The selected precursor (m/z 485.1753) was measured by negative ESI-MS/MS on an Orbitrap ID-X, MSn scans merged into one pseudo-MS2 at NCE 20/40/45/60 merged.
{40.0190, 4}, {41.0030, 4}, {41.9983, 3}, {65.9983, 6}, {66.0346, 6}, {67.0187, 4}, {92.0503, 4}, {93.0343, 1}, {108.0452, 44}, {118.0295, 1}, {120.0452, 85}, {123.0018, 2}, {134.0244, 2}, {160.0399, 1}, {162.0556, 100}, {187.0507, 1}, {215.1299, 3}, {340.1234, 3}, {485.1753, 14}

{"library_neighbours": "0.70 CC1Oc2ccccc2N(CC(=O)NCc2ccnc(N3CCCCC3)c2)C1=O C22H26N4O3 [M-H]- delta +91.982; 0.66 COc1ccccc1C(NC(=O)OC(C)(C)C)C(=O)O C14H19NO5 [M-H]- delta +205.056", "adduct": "[M-H]-", "formula": "C26H26N6O2S", "rdbe": "17", "class": "Piperazines", "smiles": "C=CC(=O)Nc1cccc(Oc2nc(Nc3ccc(N4CCN(C)CC4)cc3)nc3ccsc23)c1", "name": "Olmutinib"}
